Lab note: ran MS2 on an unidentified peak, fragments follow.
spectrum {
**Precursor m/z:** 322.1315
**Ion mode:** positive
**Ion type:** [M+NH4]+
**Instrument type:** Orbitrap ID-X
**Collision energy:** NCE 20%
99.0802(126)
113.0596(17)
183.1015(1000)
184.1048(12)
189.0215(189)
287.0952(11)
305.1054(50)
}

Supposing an [M+NH4]+ ion, M works out to 322.1315 - 18.0338 = 304.0977 Da.
Accurate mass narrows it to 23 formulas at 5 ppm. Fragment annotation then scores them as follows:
C15H17N2O3P 0.0 ppm, 99%
C7H19ClFN6O2P -1.0 ppm, 98%
C13H20O6S -1.3 ppm, 99%
C14H13FN4O3 +1.7 ppm, 98%
C11H14F2N4O4 -2.1 ppm, 99%
Rather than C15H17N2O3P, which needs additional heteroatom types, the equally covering C13H20O6S is selected (-1.3 ppm, RDBE 4).
MS2 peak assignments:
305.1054 C13H21O6S+, loss of ammonia from the adduct (H3N)
183.1015 C10H15O3+, loss of C3H9NO3S
Predicted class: Fatty acids and conjugates
These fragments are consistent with 2-hydroxy-3-(10-methyl-2,7-dioxooxecan-5-yl)sulfanylpropanoic acid, C13H20O6S (CC1CCC(=O)CC(SCC(O)C(=O)O)CCC(=O)O1).
